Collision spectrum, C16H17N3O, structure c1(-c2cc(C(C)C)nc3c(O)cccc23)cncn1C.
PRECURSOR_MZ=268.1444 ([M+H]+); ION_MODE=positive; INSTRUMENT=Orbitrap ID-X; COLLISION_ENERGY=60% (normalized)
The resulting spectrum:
| 184.0629 | 2 |
| 185.0707 | 3 |
| 197.0943 | 2 | = C12H11N3+
| 199.0866 | 2 |
| 211.0864 | 4 |
| 212.0943 | 2 |
| 224.0818 | 3 | = C13H10N3O+
| 225.0899 | 8 | = C13H11N3O+
| 226.0976 | 17 | = C13H12N3O+
| 238.0974 | 65 | = C14H12N3O+
| 252.1131 | 100 | = C15H14N3O+
| 253.1209 | 19 | = C15H15N3O+
| 268.1445 | 21 | = C16H18N3O+
